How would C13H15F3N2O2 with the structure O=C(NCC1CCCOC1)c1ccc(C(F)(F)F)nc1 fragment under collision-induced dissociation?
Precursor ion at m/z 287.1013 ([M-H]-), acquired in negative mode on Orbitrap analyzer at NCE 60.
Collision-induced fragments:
146.0217	100
68.9952	47
76.0187	14
190.0115	4
